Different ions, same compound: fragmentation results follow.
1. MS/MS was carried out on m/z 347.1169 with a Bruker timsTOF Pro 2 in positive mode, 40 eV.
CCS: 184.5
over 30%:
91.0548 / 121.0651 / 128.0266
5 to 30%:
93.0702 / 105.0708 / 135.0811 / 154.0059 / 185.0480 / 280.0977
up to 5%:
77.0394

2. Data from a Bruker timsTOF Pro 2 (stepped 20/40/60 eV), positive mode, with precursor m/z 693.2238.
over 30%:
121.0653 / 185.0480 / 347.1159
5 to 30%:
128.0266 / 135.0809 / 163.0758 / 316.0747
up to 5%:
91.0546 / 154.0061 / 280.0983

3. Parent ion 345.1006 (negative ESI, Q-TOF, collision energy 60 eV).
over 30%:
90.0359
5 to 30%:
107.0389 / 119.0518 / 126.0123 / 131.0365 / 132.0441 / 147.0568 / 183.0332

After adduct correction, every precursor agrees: 346.1096 from 347.1169 as [M+H]+; 346.1083 from 693.2238 as [2M+H]+; 346.1079 from 345.1006 as [M-H]-.
Which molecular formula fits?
C18H19ClN2O3
Main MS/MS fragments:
from the [2M+H]+ precursor, 347.1159 C18H20ClN2O3+; 185.0480 C8H10ClN2O+; 163.0758 C10H11O2+; 135.0809 C9H11O+; 121.0653 C8H9O+
Give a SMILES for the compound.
CNC(=O)c1ccc(Cl)c(NC(=O)CCc2ccccc2OC)c1
